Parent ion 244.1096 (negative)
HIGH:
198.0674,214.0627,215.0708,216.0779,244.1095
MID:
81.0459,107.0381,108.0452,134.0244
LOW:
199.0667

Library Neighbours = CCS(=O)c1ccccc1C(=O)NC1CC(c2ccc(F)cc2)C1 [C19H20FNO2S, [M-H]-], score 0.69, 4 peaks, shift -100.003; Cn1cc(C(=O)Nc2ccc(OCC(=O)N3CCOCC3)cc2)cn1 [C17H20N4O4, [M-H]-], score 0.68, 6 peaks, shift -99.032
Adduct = [M-H]-
Formula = C13H15N3O2
Precursor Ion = C13H14N3O2-
Fragments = 216.0779 C11H10N3O2-, 215.0708 C11H9N3O2-, 214.0627 C11H8N3O2-, 198.0674 C11H8N3O-, 134.0244 C7H4NO2-
Rdbe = 8
Name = N-(2-ethoxyphenyl)-3-methyl-1H-pyrazole-5-carboxamide
Smiles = CCOc1ccccc1NC(=O)c1cc(C)n[nH]1
Instrument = Bruker timsTOF Pro 2
Collision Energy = 20 eV
Ccs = 158.2
